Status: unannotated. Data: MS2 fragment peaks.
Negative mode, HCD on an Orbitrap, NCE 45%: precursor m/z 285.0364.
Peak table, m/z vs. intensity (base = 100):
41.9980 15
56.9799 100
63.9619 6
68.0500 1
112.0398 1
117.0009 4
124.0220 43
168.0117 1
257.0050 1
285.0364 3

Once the [M-H]- adduct is accounted for, M = 285.0364 + 1.0073 = 286.0437 Da.
Neutral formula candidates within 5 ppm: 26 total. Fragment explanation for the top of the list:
C6H15ClN6OS2 -0.2 ppm, 93%
C8H12F2N2O5S +0.6 ppm, 99%
C11H14N2O3S2 -3.2 ppm, 100%
C11H11FN2O4S +4.6 ppm, 99%
Candidate C11H14N2O3S2 preferred (-3.2 ppm, RDBE 6); candidates such as C8H12F2N2O5S achieve the same coverage only with more heteroatom kinds.
Here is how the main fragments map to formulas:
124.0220 C6H6NS-, loss of C5H7NO3S
117.0009 C4H5O2S-, loss of C7H8N2OS
63.9619 O2S-, loss of C11H13N2OS
56.9799 C2HS-, loss of C9H12N2O3S
41.9980 CNO-, loss of C10H13NO2S2; cyanate
Possible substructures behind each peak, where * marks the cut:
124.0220 *c1cnc(C2CC2)s1
117.0009 *S(=O)(=O)C1CCC1
Taken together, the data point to O=C(NS(=O)(=O)C1CCC1)c1cnc(C2CC2)s1 (C11H14N2O3S2).
